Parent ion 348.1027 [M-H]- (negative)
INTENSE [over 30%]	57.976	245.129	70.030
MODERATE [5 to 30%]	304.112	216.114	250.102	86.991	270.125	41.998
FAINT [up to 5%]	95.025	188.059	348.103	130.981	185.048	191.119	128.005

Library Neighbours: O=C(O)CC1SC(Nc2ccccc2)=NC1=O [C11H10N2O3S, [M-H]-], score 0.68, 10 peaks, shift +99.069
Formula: C16H19N3O4S
Precursor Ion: C16H18N3O4S-
Groups: carboxylic acid, thioether, benzene ring
Smiles: CCCCOc1ccc(C=NNC2=NC(=O)C(CC(=O)O)S2)cc1
Instrument: Orbitrap ID-X
Collision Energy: NCE 30
